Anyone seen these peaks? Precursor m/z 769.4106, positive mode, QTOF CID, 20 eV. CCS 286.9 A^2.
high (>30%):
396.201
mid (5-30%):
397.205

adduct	[2M+Na]+
formula	C19H27N5O3
